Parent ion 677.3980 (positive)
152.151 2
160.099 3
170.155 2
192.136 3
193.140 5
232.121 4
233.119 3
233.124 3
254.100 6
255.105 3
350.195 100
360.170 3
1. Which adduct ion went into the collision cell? [2M+Na]+
2. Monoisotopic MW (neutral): 327.2046
3. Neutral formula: C17H29NO5
4. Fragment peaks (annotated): 254.100 C10H17NNaO5+
5. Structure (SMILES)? COCC1(C(=O)O)CCN(C(=O)C(C)OC2CCCCCC2)C1
6. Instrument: Bruker timsTOF Pro 2
7. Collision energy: 60 eV
8. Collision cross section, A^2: 254.2
